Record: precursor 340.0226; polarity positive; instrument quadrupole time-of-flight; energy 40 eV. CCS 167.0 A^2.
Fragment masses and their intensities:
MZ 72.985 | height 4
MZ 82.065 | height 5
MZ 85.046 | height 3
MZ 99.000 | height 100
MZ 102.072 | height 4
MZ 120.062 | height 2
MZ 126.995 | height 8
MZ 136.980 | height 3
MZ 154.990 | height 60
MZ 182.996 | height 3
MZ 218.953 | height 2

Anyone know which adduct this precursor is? [M+H]+
Molecular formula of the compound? C12H12ClF2NO4S
Q: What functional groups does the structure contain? carboxylic acid, sulfonamide, benzene ring, aryl chloride
SMILES: O=C(O)c1ccc(S(=O)(=O)NC2CCCC2(F)F)c(Cl)c1
Compound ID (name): 3-chloro-4-[(2,2-difluorocyclopentyl)sulfamoyl]benzoic acid
